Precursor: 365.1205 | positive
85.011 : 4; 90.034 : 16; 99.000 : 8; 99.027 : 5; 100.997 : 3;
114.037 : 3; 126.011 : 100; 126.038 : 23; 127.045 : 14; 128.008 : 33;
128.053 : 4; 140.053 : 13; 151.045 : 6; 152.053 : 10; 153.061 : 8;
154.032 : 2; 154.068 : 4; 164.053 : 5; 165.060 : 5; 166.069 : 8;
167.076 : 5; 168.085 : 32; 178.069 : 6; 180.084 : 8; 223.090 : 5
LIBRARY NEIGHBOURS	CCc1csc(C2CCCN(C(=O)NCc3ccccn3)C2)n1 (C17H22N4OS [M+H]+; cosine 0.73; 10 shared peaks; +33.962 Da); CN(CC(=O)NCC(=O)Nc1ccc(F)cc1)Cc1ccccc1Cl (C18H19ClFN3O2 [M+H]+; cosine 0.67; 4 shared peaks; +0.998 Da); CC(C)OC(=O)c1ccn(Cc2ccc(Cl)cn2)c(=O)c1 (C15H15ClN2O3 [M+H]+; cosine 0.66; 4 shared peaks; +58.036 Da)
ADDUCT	[M+H]+
FORMULA	C17H21ClN4OS
SMILES	CCc1csc(C2CCCN(C(=O)NCc3ccc(Cl)cn3)C2)n1
INSTRUMENT	Bruker timsTOF Pro 2
COLLISION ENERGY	60 eV
CCS	180.8
